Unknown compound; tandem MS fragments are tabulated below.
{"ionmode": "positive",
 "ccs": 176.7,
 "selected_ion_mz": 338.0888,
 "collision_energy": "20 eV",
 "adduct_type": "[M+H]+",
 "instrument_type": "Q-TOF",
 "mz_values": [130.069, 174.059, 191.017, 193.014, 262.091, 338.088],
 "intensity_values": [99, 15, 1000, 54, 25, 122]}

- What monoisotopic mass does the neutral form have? 337.0806
- Give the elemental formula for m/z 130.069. C6H12NS+
- Molecular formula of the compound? C16H19NO3S2
- Canonical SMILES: Cc1ccc(-c2ccc(C(=O)N3CCS(=O)C(C)(C)C3)s2)o1
